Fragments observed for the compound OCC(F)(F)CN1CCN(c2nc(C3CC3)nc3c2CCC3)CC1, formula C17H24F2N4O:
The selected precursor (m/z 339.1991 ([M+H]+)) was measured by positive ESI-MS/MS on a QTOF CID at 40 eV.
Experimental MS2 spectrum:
```text
161.108, 11%
175.121, 2%
177.126, 5%
188.119, 3%
189.126, 2%
202.134, 30%
204.107, 3%
228.150, 4%
272.157, 4%
339.200, 100%
```
CCS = 184.8
